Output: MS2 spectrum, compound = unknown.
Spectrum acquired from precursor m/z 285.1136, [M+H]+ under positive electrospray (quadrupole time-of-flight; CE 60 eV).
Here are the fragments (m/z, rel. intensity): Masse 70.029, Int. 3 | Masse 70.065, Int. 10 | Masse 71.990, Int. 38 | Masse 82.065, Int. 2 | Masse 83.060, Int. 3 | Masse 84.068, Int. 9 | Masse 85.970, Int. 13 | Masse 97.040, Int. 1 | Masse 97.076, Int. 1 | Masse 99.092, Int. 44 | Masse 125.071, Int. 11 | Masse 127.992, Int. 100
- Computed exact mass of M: 284.1055
- What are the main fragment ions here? 127.992 C3H2N3OS+; 125.071 C6H9N2O+; 99.092 C5H11N2+
- How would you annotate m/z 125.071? C6H9N2O+
- Interpret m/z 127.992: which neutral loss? C7H15N3O
- What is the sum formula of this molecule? C10H16N6O2S
- functional_groups: amide, tertiary amine, urea, piperazine
- Putative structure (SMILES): CNC(=O)CN1CCN(C(=O)Nc2cnns2)CC1
